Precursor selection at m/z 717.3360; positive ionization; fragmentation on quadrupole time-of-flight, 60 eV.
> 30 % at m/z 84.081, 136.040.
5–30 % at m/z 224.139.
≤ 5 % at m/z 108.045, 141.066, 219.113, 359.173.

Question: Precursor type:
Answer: [2M+H]+
Question: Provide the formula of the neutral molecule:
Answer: C18H22N4O4
Question: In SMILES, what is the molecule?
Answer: Cc1nc(O)ccc1C(=O)N1CCCCC1c1nnc(C2CCCO2)o1
